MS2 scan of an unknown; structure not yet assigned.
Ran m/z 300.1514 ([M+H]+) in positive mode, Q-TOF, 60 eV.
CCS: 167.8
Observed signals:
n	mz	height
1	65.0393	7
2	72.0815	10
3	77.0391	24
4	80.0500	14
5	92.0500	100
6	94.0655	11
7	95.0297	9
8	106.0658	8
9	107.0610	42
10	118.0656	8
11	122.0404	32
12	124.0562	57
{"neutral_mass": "299.1434", "precursor_ion": "C17H19FN3O+", "fragments": "124.0562 C7H7FN+, 122.0404 C7H5FN+, 92.0500 C6H6N+", "diagnostic_ions": "77.0391 = phenyl", "formula": "C17H18FN3O", "rdbe": "10", "groups": "lactam, tertiary amine, benzene ring, pyridine, aryl fluoride", "smiles": "CN(Cc1ccccn1)C1CCN(c2ccccc2F)C1=O"}
